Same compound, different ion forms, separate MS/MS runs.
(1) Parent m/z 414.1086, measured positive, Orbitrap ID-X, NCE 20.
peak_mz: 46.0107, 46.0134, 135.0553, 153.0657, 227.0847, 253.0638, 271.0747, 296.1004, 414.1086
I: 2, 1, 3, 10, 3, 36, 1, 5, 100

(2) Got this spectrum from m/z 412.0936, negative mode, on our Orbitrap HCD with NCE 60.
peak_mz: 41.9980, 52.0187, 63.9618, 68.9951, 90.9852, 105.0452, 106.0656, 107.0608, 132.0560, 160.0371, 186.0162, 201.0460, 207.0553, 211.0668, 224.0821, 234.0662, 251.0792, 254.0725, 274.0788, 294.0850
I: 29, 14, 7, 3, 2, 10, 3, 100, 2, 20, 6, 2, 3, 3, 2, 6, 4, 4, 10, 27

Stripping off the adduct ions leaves 413.1013 from 414.1086 as [M+H]+, 413.1009 from 412.0936 as [M-H]-.
formula: C18H18F3N3O3S
fragments: from the [M-H]- precursor, 160.0371 C7H5F3N-, 107.0608 C6H7N2-, 105.0452 C6H5N2-, 63.9618 O2S-, 41.9980 CNO-
smiles: O=C(Nc1ccccc1C(F)(F)F)c1c2c(nn1C1CCS(=O)(=O)C1)CCC2
